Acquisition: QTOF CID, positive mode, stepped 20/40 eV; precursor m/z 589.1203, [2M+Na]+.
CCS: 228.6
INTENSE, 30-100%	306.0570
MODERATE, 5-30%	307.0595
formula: C16H13NO2S
